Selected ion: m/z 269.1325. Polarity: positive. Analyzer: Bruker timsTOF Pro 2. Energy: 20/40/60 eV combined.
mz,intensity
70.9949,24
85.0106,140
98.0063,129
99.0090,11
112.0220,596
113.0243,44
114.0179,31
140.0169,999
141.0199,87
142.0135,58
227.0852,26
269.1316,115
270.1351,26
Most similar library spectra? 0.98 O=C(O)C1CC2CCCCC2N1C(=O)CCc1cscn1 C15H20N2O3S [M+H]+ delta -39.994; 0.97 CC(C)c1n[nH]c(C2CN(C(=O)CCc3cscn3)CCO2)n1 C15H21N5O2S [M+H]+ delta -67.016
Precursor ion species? [M+H]+
Neutral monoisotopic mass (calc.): 268.1245
Determine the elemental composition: C13H20N2O2S
Annotate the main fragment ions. 140.0169 C6H6NOS+; 112.0220 C5H6NS+; 98.0063 C4H4NS+
Anyone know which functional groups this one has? amide, thiazole
Structure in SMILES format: C1C(NC(=O)CCc2cscn2)CC1OC(C)C
Which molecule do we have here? N-[(1s,3s)-3-(propan-2-yloxy)cyclobutyl]-3-(1,3-thiazol-4-yl)propanamide
